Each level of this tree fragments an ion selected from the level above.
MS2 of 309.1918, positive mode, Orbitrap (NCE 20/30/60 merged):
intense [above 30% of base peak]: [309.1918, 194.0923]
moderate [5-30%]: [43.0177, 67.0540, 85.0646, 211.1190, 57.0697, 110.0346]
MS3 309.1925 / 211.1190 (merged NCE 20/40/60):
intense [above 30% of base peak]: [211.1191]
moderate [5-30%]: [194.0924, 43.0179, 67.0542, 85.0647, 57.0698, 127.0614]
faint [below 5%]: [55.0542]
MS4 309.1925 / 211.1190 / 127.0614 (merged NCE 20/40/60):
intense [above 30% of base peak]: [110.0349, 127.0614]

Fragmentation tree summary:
C15H25N4O3+, minus C6H10O gives C9H15N4O2+, minus C5H8O gives C4H7N4O+
What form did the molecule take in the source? [M+H]+. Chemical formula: C15H24N4O3. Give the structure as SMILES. O=C(Nc1cnn(CC2CCCO2)c1)NC1CCC(O)CC1.
